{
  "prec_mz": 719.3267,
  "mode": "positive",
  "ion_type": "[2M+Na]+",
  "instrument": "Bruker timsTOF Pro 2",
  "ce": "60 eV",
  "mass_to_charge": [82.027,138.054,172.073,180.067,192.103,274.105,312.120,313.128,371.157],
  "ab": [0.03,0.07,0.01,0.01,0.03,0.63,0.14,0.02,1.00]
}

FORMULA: C18H24N2O5
SMILES: CCOc1ccccc1C(CC(=O)N1CCCC1C(=O)O)NC(C)=O
